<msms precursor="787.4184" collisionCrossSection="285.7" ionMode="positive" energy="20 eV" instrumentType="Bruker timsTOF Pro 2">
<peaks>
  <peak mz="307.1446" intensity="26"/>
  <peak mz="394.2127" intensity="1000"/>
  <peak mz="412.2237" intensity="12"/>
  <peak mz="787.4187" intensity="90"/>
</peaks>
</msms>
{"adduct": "[2M+H]+", "neutral_mass": "393.2052", "formula": "C23H27N3O3", "fragments": "394.2127 C23H28N3O3+", "groups": "amide, lactam, aniline nitrogen, benzene ring, morpholine", "smiles": "Cc1ccc(N2CCC(Nc3cccc(C(=O)N4CCOCC4)c3C)C2=O)cc1"}
